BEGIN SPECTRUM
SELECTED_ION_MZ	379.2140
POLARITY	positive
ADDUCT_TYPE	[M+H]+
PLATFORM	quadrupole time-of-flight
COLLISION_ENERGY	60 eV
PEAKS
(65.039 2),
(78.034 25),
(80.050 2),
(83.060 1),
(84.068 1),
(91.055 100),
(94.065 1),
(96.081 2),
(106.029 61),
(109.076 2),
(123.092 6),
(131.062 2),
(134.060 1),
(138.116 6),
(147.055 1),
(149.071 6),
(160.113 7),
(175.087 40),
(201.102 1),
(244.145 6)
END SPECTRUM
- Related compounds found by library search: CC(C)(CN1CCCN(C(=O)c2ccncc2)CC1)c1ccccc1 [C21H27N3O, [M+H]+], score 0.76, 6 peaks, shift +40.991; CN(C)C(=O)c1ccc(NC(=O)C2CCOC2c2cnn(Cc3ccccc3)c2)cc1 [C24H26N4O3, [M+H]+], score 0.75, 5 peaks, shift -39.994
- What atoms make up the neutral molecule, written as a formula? C22H26N4O2
- Composition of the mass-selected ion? C22H27N4O2+
- What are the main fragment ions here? 175.087 C10H11N2O+; 160.113 C11H14N+; 106.029 C6H4NO+; 91.055 C7H7+; 78.034 C5H4N+
- Functional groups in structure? amide; lactam; tertiary amine; benzene ring; pyridine; piperazine
- Proposed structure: O=C(c1ccncc1)N1CCN(C2CCCN(Cc3ccccc3)C2=O)CC1
